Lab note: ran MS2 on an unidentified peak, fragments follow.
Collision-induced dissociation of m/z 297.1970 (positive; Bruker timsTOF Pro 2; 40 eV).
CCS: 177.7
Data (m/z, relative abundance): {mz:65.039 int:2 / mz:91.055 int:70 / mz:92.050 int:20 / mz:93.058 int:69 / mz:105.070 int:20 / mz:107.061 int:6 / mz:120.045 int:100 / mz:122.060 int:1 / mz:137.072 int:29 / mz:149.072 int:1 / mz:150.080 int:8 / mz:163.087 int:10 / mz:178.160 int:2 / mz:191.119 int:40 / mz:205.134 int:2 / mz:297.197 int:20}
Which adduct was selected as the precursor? [M+H]+
Formula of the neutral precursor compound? C19H24N2O
Translate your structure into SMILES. CC(C)C(CNC(=O)Cc1cccnc1)Cc1ccccc1
